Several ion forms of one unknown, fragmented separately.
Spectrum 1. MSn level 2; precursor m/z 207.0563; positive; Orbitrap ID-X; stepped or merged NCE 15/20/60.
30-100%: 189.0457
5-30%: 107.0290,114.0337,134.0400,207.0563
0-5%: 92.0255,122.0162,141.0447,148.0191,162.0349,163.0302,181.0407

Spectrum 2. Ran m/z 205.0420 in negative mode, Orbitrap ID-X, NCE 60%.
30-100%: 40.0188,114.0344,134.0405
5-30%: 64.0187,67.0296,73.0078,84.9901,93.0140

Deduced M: 206.0490 from 207.0563 as [M+H]+; 206.0493 from 205.0420 as [M-H]-.
- From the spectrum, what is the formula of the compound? C10H7FN2O2
- Exercise: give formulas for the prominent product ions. from the [M+H]+ precursor, 189.0457 C10H6FN2O+; 141.0447 C9H5N2+; 122.0162 C7H3FO+; 107.0290 C7H4F+
- Structure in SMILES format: O=C(O)c1c(F)cccc1-n1cccn1
